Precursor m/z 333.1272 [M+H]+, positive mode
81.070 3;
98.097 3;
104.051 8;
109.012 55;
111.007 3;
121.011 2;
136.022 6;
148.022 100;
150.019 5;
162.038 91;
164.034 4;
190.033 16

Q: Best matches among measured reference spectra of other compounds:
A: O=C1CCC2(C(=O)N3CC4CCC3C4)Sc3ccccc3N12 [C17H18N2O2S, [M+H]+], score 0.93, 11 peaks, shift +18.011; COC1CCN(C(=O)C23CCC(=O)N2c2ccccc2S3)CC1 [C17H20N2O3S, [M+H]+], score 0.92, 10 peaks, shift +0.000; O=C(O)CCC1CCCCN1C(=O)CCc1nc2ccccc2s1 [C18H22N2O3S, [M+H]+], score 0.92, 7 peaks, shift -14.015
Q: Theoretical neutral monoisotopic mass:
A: 332.1195
Q: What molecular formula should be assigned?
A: C17H20N2O3S
Q: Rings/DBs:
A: 9
Q: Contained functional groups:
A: carboxylic acid; amide; benzene ring; thiazole
Q: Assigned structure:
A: C1(NC(=O)CCc2nc3ccccc3s2)(C(=O)O)CCCCC1
Q: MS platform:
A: Bruker timsTOF Pro 2
Q: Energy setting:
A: 60 eV
Q: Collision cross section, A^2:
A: 178.0
